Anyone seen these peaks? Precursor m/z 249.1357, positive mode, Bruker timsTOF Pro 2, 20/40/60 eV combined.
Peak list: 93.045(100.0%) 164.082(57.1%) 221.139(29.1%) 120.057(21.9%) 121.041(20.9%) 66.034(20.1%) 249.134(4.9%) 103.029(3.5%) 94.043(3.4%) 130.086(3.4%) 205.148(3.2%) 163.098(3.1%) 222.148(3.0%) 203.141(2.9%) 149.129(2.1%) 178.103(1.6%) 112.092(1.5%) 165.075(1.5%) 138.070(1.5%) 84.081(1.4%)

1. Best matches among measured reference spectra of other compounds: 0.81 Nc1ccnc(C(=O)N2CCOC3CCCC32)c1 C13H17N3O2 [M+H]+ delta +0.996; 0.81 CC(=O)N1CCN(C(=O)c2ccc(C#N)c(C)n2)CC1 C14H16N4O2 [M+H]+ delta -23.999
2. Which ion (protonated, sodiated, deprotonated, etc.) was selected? [M+H]+
3. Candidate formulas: C11H21ClN2O2 (-3.0 ppm), C12H16N4O2 (+4.4 ppm), C7H16F4N4O (+9.7 ppm); 9 CHNOPSFCl formulas within 10 ppm
4. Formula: C12H16N4O2
5. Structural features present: amide, lactam, pyridine, piperazine
6. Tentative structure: CCC1C(=O)NCCN1C(=O)c1cccc(N)n1
